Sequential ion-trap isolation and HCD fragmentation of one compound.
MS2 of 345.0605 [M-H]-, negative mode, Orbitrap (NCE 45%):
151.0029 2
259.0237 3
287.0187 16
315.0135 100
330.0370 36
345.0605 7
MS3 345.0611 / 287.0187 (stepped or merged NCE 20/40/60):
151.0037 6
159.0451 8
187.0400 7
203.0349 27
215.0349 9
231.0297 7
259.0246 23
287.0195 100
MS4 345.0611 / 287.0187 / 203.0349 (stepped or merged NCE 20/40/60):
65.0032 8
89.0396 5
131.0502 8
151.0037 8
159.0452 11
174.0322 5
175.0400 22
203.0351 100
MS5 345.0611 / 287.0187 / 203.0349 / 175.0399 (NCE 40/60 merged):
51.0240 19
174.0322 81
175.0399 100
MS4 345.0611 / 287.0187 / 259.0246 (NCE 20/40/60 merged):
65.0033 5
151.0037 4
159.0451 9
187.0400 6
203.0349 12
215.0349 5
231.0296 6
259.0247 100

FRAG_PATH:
C17H13O8-, minus C3H6O gives C14H7O7-, minus CO gives C13H7O6-
Formula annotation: C17H14O8. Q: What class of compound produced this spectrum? Phenylpropanoids and polyketides / Flavonoids. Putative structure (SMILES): COc1cc(-c2oc3cc(O)cc(O)c3c(=O)c2O)cc(OC)c1O. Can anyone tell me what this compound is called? Syringetin. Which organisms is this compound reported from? Pinus halepensis, Pinus brutia.
